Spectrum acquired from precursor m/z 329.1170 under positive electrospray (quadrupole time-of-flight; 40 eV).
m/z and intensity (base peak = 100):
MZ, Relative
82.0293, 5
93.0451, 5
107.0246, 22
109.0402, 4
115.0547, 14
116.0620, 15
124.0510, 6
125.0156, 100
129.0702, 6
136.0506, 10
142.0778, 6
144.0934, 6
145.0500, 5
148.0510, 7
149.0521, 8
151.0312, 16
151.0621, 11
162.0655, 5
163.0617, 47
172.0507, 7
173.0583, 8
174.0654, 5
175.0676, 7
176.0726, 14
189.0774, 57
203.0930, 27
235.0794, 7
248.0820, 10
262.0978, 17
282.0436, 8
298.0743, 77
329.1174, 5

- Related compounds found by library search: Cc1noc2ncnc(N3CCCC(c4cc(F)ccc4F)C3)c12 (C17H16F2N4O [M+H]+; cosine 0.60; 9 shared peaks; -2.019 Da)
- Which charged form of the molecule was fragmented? [M+H]+
- Which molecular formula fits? C17H17ClN4O
- Composition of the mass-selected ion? C17H18ClN4O+
- Motif-indicating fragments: 125.0156 = chlorobenzyl
- Notes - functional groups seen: benzene ring; pyrrolidine; pyrimidine; aryl chloride
- SMILES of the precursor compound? Cc1noc2ncnc(N3CCCC3Cc3ccccc3Cl)c12
